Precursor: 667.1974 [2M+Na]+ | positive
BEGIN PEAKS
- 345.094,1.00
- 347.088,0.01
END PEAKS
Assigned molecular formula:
C15H13F3N4O
MS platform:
Bruker timsTOF Pro 2
Which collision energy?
40 eV
CCS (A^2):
221.1
